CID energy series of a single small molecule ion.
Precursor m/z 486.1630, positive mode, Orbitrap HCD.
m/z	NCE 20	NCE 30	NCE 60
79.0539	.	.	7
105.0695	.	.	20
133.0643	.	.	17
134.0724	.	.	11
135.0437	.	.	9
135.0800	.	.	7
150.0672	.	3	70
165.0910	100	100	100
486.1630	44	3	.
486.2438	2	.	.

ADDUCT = [M+H]+
FRAGMENTS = 165.0910 C10H13O2+; 133.0643 C9H9O+; 105.0695 C8H9+
FORMULA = C25H22F3N3O4
SMILES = c1(OC)cc(CCn2c(=O)c3ncccc3n(Cc3cccc(C(F)(F)F)c3)c2=O)ccc1OC
